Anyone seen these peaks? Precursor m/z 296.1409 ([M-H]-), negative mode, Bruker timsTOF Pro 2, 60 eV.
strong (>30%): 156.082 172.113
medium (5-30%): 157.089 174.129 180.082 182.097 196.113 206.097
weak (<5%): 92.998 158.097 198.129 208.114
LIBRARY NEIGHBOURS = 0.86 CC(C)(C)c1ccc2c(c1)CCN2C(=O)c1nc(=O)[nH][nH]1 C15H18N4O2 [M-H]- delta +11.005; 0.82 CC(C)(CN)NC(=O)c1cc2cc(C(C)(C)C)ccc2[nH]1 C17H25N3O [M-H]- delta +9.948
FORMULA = C17H19N3O2
SMILES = CC(C)(C)c1ccc2c(c1)CCN2C(=O)c1ccc(=O)[nH]n1
NAME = 6-(5-tert-butyl-2,3-dihydro-1H-indole-1-carbonyl)-2,3-dihydropyridazin-3-one
